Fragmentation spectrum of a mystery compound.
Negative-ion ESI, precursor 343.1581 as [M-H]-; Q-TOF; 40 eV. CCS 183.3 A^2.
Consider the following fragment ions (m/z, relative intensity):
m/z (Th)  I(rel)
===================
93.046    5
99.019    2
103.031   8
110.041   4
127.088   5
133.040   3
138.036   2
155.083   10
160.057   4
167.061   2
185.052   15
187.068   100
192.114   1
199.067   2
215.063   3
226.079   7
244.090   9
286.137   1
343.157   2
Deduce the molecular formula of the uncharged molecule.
C18H21FN4O2
What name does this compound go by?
N-tert-butyl-2-({2-[(3-fluorophenyl)amino]pyridin-3-yl}formamido)acetamide
Molecular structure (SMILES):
CC(C)(C)NC(=O)CNC(=O)c1cccnc1Nc1cccc(F)c1
